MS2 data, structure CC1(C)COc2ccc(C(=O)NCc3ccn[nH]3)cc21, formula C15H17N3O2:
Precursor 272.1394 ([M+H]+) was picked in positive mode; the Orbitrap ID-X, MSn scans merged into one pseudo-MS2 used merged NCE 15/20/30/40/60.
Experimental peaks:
mz,intensity,formula
51.023,87,C4H3+
65.038,46,C5H5+
77.038,95,C6H5+
79.054,27,C6H7+
91.054,213,C7H7+
95.049,56,
103.054,33,C8H7+
104.062,41,C8H8+
115.054,26,C9H7+
117.070,45,C9H9+
119.085,33,C9H11+
131.049,180,C9H7O+
132.057,72,C9H8O+
133.028,145,C8H5O2+
175.075,999,C11H11O2+
272.140,136,C15H18N3O2+
